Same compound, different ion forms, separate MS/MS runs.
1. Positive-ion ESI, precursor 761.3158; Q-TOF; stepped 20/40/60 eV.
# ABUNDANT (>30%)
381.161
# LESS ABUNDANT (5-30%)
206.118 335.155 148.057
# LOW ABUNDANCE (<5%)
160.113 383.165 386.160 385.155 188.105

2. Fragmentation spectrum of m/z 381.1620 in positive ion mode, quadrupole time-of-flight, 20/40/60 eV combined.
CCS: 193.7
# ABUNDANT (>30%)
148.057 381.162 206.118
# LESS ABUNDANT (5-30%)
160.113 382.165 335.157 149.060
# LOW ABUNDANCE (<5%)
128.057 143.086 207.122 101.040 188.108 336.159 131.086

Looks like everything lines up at 380.1543 from 761.3158 as [2M+H]+; 380.1547 from 381.1620 as [M+H]+ neutral.
formula	C22H21FN2O3
fragments	from the [2M+H]+ precursor, 381.161 C22H22FN2O3+, 335.155 C21H20FN2O+, 206.118 C12H16NO2+
name	1-[2-(5-fluoro-1H-indol-3-yl)acetyl]-4-phenylpiperidine-4-carboxylic acid
smiles	O=C(Cc1c[nH]c2ccc(F)cc12)N1CCC(C(=O)O)(c2ccccc2)CC1
